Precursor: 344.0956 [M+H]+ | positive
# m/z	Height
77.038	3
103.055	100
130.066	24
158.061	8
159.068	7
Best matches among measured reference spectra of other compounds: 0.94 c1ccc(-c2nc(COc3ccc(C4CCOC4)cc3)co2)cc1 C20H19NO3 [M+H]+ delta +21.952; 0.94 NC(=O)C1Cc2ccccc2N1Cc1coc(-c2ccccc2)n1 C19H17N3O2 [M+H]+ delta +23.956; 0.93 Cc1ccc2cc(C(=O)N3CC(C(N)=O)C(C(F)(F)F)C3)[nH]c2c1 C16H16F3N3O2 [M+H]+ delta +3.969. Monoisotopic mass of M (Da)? 343.0878. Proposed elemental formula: C18H17NO4S. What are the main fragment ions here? 159.068 C10H9NO+; 158.061 C10H8NO+; 130.066 C9H8N+; 103.055 C8H7+. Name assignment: 4-[(2-phenoxyethanesulfonyl)methyl]-2-phenyl-1,3-oxazole. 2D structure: c1(CS(=O)(=O)CCOc2ccccc2)coc(-c2ccccc2)n1. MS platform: Bruker timsTOF Pro 2. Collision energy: 40 eV. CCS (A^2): 174.7.
